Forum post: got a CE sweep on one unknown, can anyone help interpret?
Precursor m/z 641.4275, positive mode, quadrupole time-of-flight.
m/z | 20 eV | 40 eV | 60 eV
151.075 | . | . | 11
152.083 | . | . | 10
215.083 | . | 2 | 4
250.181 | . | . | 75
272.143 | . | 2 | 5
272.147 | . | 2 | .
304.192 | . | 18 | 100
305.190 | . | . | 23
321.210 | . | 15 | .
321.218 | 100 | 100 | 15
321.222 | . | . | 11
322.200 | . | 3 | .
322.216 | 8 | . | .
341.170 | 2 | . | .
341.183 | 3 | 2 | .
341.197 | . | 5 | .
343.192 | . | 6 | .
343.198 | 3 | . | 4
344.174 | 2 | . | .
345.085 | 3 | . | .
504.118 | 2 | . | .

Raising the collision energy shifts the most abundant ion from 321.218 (C18H29N2O3+) to 304.192 (C18H26NO3+).
1. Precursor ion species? [2M+H]+
2. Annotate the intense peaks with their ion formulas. 321.218 C18H29N2O3+; 304.192 C18H26NO3+; 250.181 C15H24NO2+; 151.075 C9H11O2+
3. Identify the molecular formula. C18H28N2O3
4. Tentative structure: COc1ccc(CCC2CCCCN2C(=O)CCN)cc1OC
